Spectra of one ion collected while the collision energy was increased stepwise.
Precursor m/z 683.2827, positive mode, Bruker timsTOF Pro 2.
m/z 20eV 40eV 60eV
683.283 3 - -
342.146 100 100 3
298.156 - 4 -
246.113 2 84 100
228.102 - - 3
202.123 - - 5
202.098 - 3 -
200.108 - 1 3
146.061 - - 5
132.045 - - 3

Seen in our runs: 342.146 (C18H20N3O4+) tops the low-energy scan, 246.113 (C14H16NO3+) tops the high-energy scan.
{"adduct": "[2M+H]+", "formula": "C18H19N3O4", "smiles": "CC1(C)CC1(C(=O)O)C(=O)Nc1cccc(Cn2cccnc2=O)c1"}
